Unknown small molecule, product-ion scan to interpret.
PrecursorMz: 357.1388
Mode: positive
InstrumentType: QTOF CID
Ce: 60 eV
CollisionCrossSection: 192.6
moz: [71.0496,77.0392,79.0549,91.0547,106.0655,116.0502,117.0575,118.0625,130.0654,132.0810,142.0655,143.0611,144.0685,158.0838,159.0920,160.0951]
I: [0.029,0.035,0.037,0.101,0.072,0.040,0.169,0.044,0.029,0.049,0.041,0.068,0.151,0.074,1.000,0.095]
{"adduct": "[M+H]+", "formula": "C18H20N4O2S", "smiles": "Cc1ccc2c(c1)nc(CNC(=O)c1csc(C3CCCO3)n1)n2C"}
